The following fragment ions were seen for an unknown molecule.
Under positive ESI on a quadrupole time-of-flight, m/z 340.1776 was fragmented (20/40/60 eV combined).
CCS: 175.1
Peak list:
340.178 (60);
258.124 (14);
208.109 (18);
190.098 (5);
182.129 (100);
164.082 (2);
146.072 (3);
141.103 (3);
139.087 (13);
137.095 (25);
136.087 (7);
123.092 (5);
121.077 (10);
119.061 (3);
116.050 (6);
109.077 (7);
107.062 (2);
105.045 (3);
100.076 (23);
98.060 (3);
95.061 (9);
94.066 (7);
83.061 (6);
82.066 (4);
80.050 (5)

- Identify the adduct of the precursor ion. [M+H]+
- From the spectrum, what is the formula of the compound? C18H21N5O2
- Translate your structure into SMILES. Cn1cc(C2(C)CN(C(=O)NCc3cccc(C#N)c3)CCO2)cn1
